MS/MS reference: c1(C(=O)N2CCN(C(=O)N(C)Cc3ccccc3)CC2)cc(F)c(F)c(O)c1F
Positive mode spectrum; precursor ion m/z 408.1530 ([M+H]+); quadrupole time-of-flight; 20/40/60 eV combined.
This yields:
-----
    91.0546;100.0 <C7H7+>
    175.0005;10.7 <C7H2F3O2+>
    259.0692;5.6 <C11H10F3N2O2+>
    316.0911;2.6 <C13H13F3N3O3+>
    351.1317;6.2
    408.1535;2.0 <C20H21F3N3O3+>
-----
